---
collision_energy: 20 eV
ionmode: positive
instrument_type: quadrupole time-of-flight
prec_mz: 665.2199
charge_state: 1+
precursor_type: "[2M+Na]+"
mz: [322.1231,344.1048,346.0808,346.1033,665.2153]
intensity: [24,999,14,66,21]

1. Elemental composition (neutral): C15H19N3O3S
2. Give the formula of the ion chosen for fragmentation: C30H38N6NaO6S2+
3. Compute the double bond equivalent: 8
